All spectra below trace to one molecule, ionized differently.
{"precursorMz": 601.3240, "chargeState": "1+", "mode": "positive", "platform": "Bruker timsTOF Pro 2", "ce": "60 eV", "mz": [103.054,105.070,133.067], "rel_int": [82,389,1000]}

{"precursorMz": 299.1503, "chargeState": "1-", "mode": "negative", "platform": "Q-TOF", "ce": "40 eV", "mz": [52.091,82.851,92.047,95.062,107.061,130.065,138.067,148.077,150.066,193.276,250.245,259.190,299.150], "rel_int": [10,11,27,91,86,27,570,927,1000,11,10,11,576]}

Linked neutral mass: 300.1584 from 601.3240 as [2M+H]+, 300.1576 from 299.1503 as [M-H]-
Formula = C16H20N4O2
Fragments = from the [2M+H]+ precursor, 133.067 C9H9O+, 105.070 C8H9+, 103.054 C8H7+
Smiles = Cc1cccc(C(=O)N2CCC(c3nc(=O)[nH][nH]3)CC2)c1C
